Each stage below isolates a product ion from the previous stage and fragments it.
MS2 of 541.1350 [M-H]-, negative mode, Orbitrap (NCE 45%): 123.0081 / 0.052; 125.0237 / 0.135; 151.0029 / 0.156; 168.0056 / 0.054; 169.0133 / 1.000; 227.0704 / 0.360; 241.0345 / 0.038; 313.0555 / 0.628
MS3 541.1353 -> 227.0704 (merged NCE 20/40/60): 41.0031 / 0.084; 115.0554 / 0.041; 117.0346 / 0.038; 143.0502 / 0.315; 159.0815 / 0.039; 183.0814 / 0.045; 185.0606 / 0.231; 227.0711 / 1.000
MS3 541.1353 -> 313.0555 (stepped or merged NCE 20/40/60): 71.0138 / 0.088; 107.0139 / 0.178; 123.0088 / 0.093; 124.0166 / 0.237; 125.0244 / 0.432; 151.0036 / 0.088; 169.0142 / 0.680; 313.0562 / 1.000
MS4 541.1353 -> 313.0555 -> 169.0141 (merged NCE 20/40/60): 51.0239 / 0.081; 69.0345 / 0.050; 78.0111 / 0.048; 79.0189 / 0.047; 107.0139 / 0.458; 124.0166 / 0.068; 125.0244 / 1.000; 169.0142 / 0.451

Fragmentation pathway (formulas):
C27H25O12- -(C13H14O9)-> C14H11O3-
C27H25O12- -(C14H12O3)-> C13H13O9- -(C6H8O4)-> C7H5O5-
Neutral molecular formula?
C27H26O12
How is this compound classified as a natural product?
Shikimates and Phenylpropanoids / Stilbenoids
Putative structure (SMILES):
O=C(OCC1OC(Oc2ccc(C=Cc3cc(O)cc(O)c3)cc2)C(O)C(O)C1O)c1cc(O)c(O)c(O)c1
Record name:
Resveratrol 4'-(6-galloylglucoside)
